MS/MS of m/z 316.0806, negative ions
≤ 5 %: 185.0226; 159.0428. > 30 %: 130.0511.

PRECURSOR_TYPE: [M-H]-. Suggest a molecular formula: C14H14F3NO4. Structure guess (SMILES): OC(=O)C1CN(C(=O)Cc2ccccc2C(F)(F)F)CCO1. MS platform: Bruker timsTOF Pro 2. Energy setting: 40 eV. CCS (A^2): 166.7.
